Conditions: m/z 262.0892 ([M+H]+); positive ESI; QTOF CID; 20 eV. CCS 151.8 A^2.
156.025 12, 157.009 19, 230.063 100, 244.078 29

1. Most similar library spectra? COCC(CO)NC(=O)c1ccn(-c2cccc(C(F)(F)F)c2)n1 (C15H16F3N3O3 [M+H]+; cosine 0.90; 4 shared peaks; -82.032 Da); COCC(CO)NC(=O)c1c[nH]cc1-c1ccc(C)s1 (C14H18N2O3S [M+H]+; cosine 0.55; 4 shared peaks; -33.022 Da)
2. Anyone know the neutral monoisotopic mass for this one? 261.0813
3. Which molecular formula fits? C11H13F2NO4
4. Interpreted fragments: 244.078 C11H12F2NO3+, 230.063 C10H10F2NO3+, 157.009 C7H3F2O2+, 156.025 C7H4F2NO+
5. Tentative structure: COCC(CO)NC(=O)c1ccc(O)c(F)c1F
6. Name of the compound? 2,3-difluoro-4-hydroxy-N-(1-hydroxy-3-methoxypropan-2-yl)benzamide
